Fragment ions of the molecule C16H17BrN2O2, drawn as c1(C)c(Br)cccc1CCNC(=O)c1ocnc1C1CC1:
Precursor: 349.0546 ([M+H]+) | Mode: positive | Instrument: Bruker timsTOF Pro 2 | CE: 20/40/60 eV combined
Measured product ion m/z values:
118.078:100%[C9H10+] 196.996:98%[C9H10Br+] 136.040:88%[C7H6NO2+] 117.070:86%[C9H9+] 349.055:63%[C16H18BrN2O2+] 108.045:37%[C6H6NO+] 115.055:22%[C9H7+] 80.050:19%[C5H6N+]
